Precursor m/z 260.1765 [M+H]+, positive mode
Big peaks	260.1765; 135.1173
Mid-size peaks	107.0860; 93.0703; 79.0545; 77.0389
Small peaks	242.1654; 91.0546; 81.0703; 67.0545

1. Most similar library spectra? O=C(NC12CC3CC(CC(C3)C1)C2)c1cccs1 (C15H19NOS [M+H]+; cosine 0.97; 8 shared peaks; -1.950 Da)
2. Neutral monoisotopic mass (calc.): 259.1685
3. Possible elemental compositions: C12H22FN3O2 (-1.5 ppm), C15H21N3O (+2.9 ppm), C13H26NO2P (-3.4 ppm), C14H26ClNO (-4.1 ppm), C8H18FN9 (+8.9 ppm); 6 CHNOPSFCl formulas within 10 ppm
4. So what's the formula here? C15H21N3O
5. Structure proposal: Cc1cc(NC(=O)C23CC4CC(CC(C4)C2)C3)[nH]n1
6. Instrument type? Bruker timsTOF Pro 2
7. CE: stepped 20/40/60 eV
8. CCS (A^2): 166.5
